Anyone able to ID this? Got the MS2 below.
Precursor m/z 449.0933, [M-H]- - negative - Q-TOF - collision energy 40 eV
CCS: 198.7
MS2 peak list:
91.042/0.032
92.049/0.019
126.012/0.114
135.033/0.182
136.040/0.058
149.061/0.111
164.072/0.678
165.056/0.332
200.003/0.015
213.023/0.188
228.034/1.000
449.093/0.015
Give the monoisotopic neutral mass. 450.1016. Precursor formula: C21H22ClN2O5S-. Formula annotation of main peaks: 228.034 C9H10NO4S-; 213.023 C9H9O4S-; 126.012 C6H5ClN-. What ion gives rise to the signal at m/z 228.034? C9H10NO4S-. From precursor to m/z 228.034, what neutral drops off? C12H12ClNO. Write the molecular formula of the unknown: C21H23ClN2O5S. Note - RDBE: 11. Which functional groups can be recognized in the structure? ester; amide; sulfonamide; benzene ring; piperidine; aryl chloride. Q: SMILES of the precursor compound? CCOC(=O)c1ccc(S(=O)(=O)N2CCC(C(=O)Nc3ccc(Cl)cc3)CC2)cc1.
